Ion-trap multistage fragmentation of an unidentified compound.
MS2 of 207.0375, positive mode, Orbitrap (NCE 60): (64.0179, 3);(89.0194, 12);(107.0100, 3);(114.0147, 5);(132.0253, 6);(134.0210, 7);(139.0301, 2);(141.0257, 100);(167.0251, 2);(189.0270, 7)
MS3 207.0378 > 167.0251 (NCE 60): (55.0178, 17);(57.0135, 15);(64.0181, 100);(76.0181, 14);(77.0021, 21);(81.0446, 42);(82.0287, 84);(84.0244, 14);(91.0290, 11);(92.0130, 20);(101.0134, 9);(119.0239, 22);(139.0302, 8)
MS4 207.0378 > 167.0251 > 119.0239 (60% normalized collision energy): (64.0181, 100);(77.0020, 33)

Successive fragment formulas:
C7H6F3N2O2+ -(F2H2)-> C7H4FN2O2+ -(CHFO)-> C6H3N2O+
ADDUCT: [M+H]+
FORMULA: C7H5F3N2O2
SMILES: c1(N)nccc(C(F)(F)F)c1C(=O)O
NAME: 2-AMINO-4-(TRIFLUOROMETHYL)NICOTINIC ACID
